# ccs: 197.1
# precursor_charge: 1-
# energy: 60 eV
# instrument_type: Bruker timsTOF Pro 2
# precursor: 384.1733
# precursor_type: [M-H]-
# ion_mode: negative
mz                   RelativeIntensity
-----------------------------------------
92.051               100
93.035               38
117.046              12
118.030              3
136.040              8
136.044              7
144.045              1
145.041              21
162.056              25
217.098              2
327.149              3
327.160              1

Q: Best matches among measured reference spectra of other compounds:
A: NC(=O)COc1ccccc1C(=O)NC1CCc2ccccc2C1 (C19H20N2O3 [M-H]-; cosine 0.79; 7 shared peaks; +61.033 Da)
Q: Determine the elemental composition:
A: C21H24FN3O3
Q: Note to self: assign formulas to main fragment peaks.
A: 162.056 C9H8NO2-; 145.041 C8H5N2O-; 136.040 C7H6NO2-; 118.030 C7H4NO-
Q: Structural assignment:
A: NC(=O)COc1ccccc1C(=O)NC1CCN(Cc2ccc(F)cc2)CC1
